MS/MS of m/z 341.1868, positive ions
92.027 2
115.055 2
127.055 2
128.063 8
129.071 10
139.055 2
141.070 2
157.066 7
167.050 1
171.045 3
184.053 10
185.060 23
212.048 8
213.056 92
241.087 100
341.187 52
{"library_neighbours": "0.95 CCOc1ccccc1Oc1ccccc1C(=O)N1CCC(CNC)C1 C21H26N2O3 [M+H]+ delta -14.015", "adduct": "[M+H]+", "candidate_formulas": "C20H24N2O3 (+2.4 ppm), C14H26F2N2O5 (-4.3 ppm), C18H21FN6 (-4.8 ppm), C17H28N2O3S (-7.5 ppm), C18H23F3N2O (+9.6 ppm); 41 CHNOPSFCl formulas within 10 ppm", "formula": "C20H24N2O3", "fragments": "241.087 C15H13O3+; 213.056 C13H9O3+; 185.060 C12H9O2+", "smiles": "CCOc1ccccc1Oc1ccccc1C(=O)N1CCC(CN)C1", "instrument": "Bruker timsTOF Pro 2", "collision_energy": "20/40/60 eV combined", "ccs": "179.5"}
